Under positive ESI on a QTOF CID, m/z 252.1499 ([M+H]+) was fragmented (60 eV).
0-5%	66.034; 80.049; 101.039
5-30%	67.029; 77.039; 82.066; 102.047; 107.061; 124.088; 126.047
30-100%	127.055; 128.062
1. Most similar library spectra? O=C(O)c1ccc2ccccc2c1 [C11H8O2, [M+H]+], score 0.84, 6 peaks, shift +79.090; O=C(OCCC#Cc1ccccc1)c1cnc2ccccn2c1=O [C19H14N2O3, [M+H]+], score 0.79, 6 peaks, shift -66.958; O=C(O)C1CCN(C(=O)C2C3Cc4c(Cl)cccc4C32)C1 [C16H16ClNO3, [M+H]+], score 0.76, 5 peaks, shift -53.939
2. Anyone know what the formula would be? C16H17N3
3. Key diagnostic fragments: 77.039 = phenyl
4. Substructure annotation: benzene ring, pyrimidine, alkyne
5. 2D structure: C#CCC(Nc1nc(C)cc(C)n1)c1ccccc1
6. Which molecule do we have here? 4,6-dimethyl-N-(1-phenylbut-3-yn-1-yl)pyrimidin-2-amine
